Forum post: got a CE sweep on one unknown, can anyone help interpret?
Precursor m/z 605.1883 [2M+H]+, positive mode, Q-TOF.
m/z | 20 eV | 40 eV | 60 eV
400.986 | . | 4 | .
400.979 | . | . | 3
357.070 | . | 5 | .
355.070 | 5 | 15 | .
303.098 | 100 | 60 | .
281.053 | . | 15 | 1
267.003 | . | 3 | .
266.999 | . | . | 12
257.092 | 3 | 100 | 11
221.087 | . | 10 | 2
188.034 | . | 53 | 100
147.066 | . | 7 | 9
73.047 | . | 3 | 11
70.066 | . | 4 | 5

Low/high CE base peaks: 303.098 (C15H15N2O5+) / 188.034 (C10H6NO3+).
MS2 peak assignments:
303.098 C15H15N2O5+, 257.092 C14H13N2O3+, 188.034 C10H6NO3+
Deduce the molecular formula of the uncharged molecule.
C15H14N2O5
Report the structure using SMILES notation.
CN1C(=O)c2ccc(C(=O)N3CCCC3C(=O)O)cc2C1=O
